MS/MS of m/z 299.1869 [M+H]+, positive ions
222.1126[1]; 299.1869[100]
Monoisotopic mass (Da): 298.1794. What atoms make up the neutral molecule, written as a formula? C17H22N4O. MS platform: Orbitrap ID-X. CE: NCE 20.
